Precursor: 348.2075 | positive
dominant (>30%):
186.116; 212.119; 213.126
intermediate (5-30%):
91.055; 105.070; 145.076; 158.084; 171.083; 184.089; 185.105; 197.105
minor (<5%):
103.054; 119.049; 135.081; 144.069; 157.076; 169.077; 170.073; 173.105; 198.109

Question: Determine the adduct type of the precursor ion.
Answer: [M+H]+
Question: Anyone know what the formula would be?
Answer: C22H25N3O
Question: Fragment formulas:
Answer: 212.119 C13H14N3+; 186.116 C12H14N2+; 184.089 C11H10N3+; 170.073 C10H8N3+; 158.084 C10H10N2+; 144.069 C9H8N2+; 105.070 C8H9+; 91.055 C7H7+
Question: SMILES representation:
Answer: COCc1ccc(CNc2cccc(-c3cn4c(n3)CCCC4)c2)cc1
Question: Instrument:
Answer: Bruker timsTOF Pro 2
Question: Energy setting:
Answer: 60 eV
Question: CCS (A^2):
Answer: 181.6
